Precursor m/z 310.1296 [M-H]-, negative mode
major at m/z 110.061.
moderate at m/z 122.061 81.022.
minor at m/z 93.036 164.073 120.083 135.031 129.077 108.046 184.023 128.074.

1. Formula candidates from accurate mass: C15H21NO6 (0.0 ppm), C11H18ClN9 (-1.6 ppm), C8H18F5N5O2 (-3.8 ppm); 25 CHNOPSFCl formulas within 10 ppm
2. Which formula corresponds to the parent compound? C15H21NO6
3. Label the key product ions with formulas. 122.061 C7H8NO-, 110.061 C6H8NO-, 81.022 C4H3NO-
4. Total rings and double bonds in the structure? 6
5. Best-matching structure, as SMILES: Cc1oc(CNC(=O)CCOCC2CCCO2)cc1C(=O)O
6. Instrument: Bruker timsTOF Pro 2
7. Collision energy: 40 eV
8. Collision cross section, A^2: 183.7
